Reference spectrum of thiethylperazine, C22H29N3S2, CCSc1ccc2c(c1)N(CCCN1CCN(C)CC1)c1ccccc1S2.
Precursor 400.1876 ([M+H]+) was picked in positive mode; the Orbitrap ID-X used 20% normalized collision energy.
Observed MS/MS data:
<moz>113.1068 141.1380 239.0757 400.1875</moz>
<intensity>14 100 2 100</intensity>
<ann>"C6H13N2+" "C8H17N2+" "C15H13NS+" "C22H30N3S2+"</ann>
